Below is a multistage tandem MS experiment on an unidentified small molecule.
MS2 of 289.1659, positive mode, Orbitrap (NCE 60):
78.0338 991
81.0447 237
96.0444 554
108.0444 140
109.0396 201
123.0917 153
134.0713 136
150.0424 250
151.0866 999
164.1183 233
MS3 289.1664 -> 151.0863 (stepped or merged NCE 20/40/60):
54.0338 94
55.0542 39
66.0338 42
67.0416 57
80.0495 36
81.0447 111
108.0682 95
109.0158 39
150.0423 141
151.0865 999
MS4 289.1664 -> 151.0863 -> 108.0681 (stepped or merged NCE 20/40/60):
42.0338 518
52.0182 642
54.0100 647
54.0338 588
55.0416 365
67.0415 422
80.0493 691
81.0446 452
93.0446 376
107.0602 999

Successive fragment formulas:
C15H21N4O2+ -(C7H10N2O)-> C8H11N2O+ -(C2H3O)-> C6H8N2+
- State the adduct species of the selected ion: [M+H]+
- Provide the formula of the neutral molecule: C15H20N4O2
- Putative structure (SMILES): CC(C)c1cc(C(=O)N(C)c2ncccc2OC)n(C)n1
